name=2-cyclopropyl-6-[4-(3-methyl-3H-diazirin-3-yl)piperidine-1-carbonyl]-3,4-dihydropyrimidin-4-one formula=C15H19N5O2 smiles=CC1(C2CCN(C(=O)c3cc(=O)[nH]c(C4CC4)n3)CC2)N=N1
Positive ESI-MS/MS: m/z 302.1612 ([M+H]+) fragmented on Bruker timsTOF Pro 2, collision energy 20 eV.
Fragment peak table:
Tall (>30%): 192.078 274.155 | Medium (5-30%): 95.086 135.056 163.051 180.078 302.162
CCS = 176.6
